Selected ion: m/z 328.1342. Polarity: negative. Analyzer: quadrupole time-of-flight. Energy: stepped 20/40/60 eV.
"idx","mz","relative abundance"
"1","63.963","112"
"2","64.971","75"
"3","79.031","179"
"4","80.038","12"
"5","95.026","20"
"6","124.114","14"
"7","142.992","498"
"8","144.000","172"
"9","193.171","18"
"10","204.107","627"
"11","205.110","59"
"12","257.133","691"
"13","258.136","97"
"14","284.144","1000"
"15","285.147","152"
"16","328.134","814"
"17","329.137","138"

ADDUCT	[M-H]-
FORMULA	C14H23N3O4S
SMILES	CC1(C)CCC(C)(C)CN1S(=O)(=O)c1cnn(CC(=O)O)c1
NAME	2-{4-[(2,2,5,5-tetramethylpiperidin-1-yl)sulfonyl]-1H-pyrazol-1-yl}acetic acid
